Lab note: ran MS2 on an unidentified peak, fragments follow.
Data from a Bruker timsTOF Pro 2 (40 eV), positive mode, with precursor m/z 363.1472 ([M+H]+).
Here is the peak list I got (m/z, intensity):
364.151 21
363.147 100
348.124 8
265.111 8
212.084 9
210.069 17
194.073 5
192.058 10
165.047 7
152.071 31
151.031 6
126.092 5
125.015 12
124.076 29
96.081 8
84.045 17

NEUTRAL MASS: 362.1397
PRECURSOR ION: C19H24ClN2O3+
FRAGMENTS: 210.069 C11H13ClNO+, 152.071 C8H10NO2+, 125.015 C7H6Cl+, 124.076 C7H10NO+, 84.045 C4H6NO+
DIAGNOSTIC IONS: 125.015 = chlorobenzyl
FORMULA: C19H23ClN2O3
RDBE: 9
GROUPS: amide; alcohol; benzene ring; pyrrolidine; aryl chloride
SMILES: Cc1nc(C(C)C)oc1C(=O)N1CC(CO)C(c2ccc(Cl)cc2)C1
